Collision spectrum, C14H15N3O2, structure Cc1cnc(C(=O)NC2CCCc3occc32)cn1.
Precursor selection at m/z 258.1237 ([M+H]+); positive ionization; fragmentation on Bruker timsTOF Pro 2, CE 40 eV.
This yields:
	[83.0603,71]
	[93.0443,71] (C5H5N2+)
	[93.0708,21] (C7H9+)
	[95.0604,718] (C5H7N2+)
	[103.0547,53] (C8H7+)
	[110.0704,44] (C5H8N3+)
	[121.0649,72] (C8H9O+)
	[136.0761,190] (C8H10NO+)
	[138.0663,999] (C6H8N3O+)
Ion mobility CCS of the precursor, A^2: 169.4
